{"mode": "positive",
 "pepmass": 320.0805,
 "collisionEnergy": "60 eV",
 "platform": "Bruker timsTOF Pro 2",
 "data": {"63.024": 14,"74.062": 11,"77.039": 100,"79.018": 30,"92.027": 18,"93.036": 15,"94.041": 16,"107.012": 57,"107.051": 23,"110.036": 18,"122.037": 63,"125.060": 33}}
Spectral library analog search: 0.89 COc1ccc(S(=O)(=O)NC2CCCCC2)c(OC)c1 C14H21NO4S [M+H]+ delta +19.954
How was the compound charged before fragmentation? [M+H]+
Formulas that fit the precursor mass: C7H16Cl2FN7O2 (+1.8 ppm), C12H17NO7S (+2.0 ppm), C10H23Cl2N3S2 (+6.8 ppm), C11H15F5NO2P (-8.9 ppm), C12H15ClF5NO (-9.4 ppm); 70 CHNOPSFCl formulas within 10 ppm
Q: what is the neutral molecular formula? C12H17NO7S
What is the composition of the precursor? C12H18NO7S+
Fragment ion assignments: 125.060 C7H9O2+, 122.037 C7H6O2+, 94.041 C6H6O+, 92.027 C6H4O+, 77.039 C6H5+
Which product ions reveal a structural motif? 77.039 = phenyl
Putative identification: 2-(2,4-dimethoxybenzenesulfonamido)-3-methoxypropanoic acid
Report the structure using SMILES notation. COCC(NS(=O)(=O)c1ccc(OC)cc1OC)C(=O)O
